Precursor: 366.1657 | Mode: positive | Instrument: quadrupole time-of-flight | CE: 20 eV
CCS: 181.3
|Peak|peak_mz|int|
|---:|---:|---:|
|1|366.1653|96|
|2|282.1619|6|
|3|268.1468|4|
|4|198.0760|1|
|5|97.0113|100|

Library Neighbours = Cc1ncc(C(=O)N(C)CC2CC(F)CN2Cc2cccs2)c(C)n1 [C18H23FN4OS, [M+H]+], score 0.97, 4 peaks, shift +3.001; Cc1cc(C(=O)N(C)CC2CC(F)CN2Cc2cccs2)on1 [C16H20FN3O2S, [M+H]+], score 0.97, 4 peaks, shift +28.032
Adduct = [M+H]+
Candidate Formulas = C19H28NO2PS (+1.6 ppm), C17H29ClFNO2S (-2.0 ppm), C18H24FN3O2S (+3.0 ppm), C10H20FN9O5 (+3.5 ppm); 68 CHNOPSFCl formulas within 10 ppm
Formula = C18H24FN3O2S
Smiles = Cc1noc(C)c1CC(=O)N(C)CC1CC(F)CN1Cc1cccs1
